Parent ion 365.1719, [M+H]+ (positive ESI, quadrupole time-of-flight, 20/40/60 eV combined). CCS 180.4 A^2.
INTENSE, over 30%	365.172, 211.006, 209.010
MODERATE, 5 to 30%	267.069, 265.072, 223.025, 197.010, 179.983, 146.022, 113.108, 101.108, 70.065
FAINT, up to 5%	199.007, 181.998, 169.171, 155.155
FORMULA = C16H24ClF3N4
FRAGMENTS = 265.072 C11H13ClF3N2+; 209.010 C7H5ClF3N2+; 101.108 C5H13N2+
SMILES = CC(C)C(CNc1ncc(C(F)(F)F)cc1Cl)N1CCN(C)CC1
